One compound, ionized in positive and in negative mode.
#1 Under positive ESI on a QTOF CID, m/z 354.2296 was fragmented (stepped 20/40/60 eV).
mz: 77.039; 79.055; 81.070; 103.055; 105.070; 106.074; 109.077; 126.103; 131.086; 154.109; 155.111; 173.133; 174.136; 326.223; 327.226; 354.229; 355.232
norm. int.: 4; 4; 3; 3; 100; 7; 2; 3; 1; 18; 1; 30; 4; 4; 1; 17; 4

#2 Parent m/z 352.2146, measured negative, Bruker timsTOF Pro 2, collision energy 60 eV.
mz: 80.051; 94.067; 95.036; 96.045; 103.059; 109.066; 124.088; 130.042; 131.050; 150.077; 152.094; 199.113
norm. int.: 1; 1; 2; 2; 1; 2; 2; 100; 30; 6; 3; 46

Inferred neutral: 353.2223 from 354.2296 as [M+H]+, 353.2219 from 352.2146 as [M-H]-
FORMULA	C20H27N5O
FRAGMENTS	from the [M-H]- precursor, 199.113 C14H15O-, 150.077 C6H8N5-, 131.050 C9H7O-
SMILES	Cc1ccccc1C(C(=O)N1CCC(c2nn[nH]n2)CC1)C1CCCC1
NAME	2-cyclopentyl-2-(2-methylphenyl)-1-[4-(2H-1,2,3,4-tetrazol-5-yl)piperidin-1-yl]ethan-1-one
